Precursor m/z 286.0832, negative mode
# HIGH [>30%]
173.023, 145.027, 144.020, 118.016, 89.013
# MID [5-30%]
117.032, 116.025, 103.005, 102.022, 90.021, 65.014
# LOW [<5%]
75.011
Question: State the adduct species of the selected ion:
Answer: [M-H]-
Question: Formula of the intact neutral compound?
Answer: C14H13N3O4
Question: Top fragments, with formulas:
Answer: 102.022 C6H2N2-; 89.013 C5HN2-; 65.014 C3HN2-
Question: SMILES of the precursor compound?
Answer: c1(C2CCOCC2)nc(-c2ccc3oc(=O)[nH]c3c2)no1
Question: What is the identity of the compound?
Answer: 5-[5-(oxan-4-yl)-1,2,4-oxadiazol-3-yl]-2,3-dihydro-1,3-benzoxazol-2-one
Question: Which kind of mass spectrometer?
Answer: Bruker timsTOF Pro 2
Question: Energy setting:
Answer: 60 eV
Question: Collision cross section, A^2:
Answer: 183.6
